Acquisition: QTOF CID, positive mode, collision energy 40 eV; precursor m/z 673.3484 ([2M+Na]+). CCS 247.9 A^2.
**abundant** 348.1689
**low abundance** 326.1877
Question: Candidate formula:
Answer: C19H23N3O2
